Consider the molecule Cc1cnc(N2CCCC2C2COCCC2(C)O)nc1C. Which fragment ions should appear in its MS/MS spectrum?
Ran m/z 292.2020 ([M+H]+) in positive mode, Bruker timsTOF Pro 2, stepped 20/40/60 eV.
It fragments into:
strong (>30%): 176.1192
medium (5-30%): 161.0958 274.1920 292.2025
weak (<5%): 107.0615 136.0878 160.0884 174.1038
CCS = 167.2
